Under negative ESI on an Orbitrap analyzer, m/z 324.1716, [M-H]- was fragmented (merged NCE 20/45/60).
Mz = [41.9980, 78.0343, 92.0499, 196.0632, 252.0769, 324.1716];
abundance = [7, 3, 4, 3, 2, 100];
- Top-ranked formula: C19H23N3O2
- Major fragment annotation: 92.0499 C6H6N-; 41.9980 CNO-
- Give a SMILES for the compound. CCCN(CCC)C(=O)c1ccc(NC(=O)c2ccncc2)cc1
